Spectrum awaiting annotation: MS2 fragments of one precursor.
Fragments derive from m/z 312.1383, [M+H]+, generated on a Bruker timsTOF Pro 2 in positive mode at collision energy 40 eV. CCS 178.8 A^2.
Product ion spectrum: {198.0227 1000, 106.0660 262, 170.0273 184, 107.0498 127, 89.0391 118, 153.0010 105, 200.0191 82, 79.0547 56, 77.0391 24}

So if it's [M+H]+, the molecule itself is 312.1383 - 1.0073 = 311.1310 Da.
Formula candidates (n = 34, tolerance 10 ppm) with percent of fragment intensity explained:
C12H15F2N7O +1.3 ppm, 96%
C14H21N3O3S +2.1 ppm, 96%
C15H14FN7 +5.0 ppm, 90%
C8H22N7O2PS +5.4 ppm, 84%
Spectrum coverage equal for C14H21N3O3S and C12H15F2N7O. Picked C14H21N3O3S, +2.1 ppm, RDBE 6.
Key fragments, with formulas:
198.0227 C8H8NO3S+, loss of C6H14N2
170.0273 C7H8NO2S+, loss of C7H14N2O
153.0010 C7H5O2S+, loss of C7H17N3O
106.0660 C7H8N+, loss of C7H14N2O3S
89.0391 C7H5+, loss of C7H17N3O3S
79.0547 C6H7+, loss of C8H15N3O3S
Everything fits Cc1ccc(S(N)(=O)=O)cc1C(=O)N1CCN(C)CC1C, a C14H21N3O3S molecule.
